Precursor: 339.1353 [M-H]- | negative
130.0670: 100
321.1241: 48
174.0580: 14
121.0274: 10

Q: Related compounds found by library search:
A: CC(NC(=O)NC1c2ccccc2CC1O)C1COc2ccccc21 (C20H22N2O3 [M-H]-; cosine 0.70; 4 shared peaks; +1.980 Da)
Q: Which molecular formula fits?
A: C19H20N2O4
Q: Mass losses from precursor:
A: H2O (water) to 321.1241
Q: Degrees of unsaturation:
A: 11
Q: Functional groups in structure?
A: alcohol; urea; benzene ring
Q: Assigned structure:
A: O=C(NCCc1ccc2c(c1)OCO2)NC1c2ccccc2CC1O
Q: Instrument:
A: Bruker timsTOF Pro 2
Q: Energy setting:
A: stepped 20/40/60 eV
Q: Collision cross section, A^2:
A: 186.2
